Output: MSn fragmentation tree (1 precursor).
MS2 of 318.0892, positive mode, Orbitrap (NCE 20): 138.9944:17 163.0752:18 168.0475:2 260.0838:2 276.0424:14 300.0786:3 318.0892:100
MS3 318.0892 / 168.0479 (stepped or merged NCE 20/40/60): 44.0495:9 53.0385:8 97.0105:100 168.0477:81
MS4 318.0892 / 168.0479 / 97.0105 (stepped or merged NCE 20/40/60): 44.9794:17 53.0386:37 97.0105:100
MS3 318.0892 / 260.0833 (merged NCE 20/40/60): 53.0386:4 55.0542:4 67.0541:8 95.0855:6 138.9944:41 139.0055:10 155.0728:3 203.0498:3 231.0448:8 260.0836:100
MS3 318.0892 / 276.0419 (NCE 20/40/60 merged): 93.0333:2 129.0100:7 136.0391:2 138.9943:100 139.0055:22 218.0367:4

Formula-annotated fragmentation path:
C17H17ClNO3+, minus C2H2O2 gives C15H15ClNO+
C17H17ClNO3+, minus C3H6 gives C14H11ClNO3+
Question: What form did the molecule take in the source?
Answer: [M+H]+
Question: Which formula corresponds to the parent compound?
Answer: C17H16ClNO3
Question: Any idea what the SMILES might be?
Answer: CCCc1cc2c(cc1NC(=O)c1ccccc1Cl)OCO2
